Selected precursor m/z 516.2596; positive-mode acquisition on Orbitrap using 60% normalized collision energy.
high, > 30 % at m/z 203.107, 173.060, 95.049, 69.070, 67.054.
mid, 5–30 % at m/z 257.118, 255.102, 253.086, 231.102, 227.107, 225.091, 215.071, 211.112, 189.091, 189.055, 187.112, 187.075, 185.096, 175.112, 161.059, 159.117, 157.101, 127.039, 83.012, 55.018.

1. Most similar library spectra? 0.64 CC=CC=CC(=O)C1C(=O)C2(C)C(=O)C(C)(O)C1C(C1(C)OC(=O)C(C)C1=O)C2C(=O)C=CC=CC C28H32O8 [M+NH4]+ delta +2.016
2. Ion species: [M+NH4]+
3. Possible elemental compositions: C28H34O8 (+0.8 ppm), C14H37ClFN8O6P (+2.3 ppm), C27H29F3N4O2 (+3.0 ppm), C13H33ClF2N10O6 (+3.3 ppm), C26H40Cl2N2OS (+3.9 ppm); 132 CHNOPSFCl formulas within 5 ppm
4. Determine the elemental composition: C28H34O8
5. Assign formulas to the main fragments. 227.107 C15H15O2+, 203.107 C13H15O2+, 175.112 C12H15O+, 173.060 C11H9O2+, 127.039 C6H7O3+, 95.049 C6H7O+, 69.070 C5H9+, 67.054 C5H7+
6. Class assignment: Organoheterocyclic compounds / Dihydrofurans
7. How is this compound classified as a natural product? Polyketides > Aromatic polyketides
8. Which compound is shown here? Dihydrotrichotetronine
9. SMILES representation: OC1(C)C(=O)C2(C)C(=O)C(=C(O)C=CC=CC)C1C(C1(C)OC(=O)C(C)=C1O)C2C(=O)CCC=CC
10. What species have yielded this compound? Trichoderma citrinoviride
